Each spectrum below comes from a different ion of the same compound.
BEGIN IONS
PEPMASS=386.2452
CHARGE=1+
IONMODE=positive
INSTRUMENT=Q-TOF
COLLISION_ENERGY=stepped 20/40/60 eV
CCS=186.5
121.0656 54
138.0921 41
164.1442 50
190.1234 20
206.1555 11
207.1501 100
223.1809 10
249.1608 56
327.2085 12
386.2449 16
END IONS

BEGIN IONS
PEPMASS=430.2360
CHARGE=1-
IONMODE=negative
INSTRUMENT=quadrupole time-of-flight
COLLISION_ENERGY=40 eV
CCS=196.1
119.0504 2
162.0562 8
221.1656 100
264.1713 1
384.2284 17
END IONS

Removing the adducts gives 385.2379 from 386.2452 as [M+H]+, 385.2378 from 430.2360 as [M+HCOO]-.
Formula	C22H31N3O3
Fragments	from the [M+H]+ precursor, 249.1608 C14H21N2O2+, 207.1501 C12H19N2O+, 164.1442 C11H18N+, 138.0921 C8H12NO+, 121.0656 C8H9O+
Smiles	CC(=O)NC1(CNC(=O)NCCc2ccc(O)cc2)C2CC3CC(C2)CC1C3
Name	N-{2-[({[2-(4-hydroxyphenyl)ethyl]carbamoyl}amino)methyl]adamantan-2-yl}acetamide
